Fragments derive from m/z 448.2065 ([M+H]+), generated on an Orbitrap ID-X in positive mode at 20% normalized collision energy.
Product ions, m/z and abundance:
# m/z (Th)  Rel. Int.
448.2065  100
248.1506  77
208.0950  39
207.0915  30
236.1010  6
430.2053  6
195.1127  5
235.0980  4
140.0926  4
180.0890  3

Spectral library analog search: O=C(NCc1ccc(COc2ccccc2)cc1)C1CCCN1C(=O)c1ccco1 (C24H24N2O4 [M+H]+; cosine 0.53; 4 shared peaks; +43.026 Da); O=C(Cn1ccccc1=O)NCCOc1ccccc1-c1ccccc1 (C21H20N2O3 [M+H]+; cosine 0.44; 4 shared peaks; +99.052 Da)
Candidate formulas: C20H35Cl2N5S (+0.4 ppm), C21H24F3N7O (-0.5 ppm), C21H32F3N3S2 (+0.6 ppm), C13H28F3N9O3S (+1.0 ppm), C18H33F3NO6P (-1.2 ppm); 75 CHNOPSFCl formulas within 5 ppm
What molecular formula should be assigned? C21H24F3N7O
Q: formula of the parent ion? C21H25F3N7O+
Which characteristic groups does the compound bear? amide; nitrile; benzene ring; trifluoromethyl
SMILES: CNc1nc(C)nc(NC2CCCC(C(=O)NCc3ccc(C#N)cc3C(F)(F)F)C2)n1
